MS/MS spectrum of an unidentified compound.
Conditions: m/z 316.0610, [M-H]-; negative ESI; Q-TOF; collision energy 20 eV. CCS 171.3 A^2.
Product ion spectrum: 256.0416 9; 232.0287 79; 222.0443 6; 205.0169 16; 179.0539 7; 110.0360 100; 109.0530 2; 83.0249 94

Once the [M-H]- adduct is accounted for, M = 316.0610 + 1.0073 = 317.0683 Da.
Mass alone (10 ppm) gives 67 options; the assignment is C14H12ClN5O2, error +1.0 ppm, RDBE 11.
My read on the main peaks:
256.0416 C12H7ClN5-, loss of C2H4O2
232.0287 C11H7ClN3O-, loss of C3H4N2O
205.0169 C10H6ClN2O-, loss of C4H5N3O
110.0360 C4H4N3O-, loss of C10H7ClN2O
83.0249 C3H3N2O-, loss of C11H8ClN3O
For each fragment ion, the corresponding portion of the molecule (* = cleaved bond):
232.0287 *C(NC(=O)c1cc[nH]n1)c1ccc(Cl)cc1
205.0169 *C(c1ccc(Cl)cc1)c1noc(C)n1
110.0360 *NC(=O)c1cc[nH]n1
83.0249 *c1noc(C)n1
Answer: C14H12ClN5O2, Cc1nc(C(NC(=O)c2cc[nH]n2)c2ccc(Cl)cc2)no1
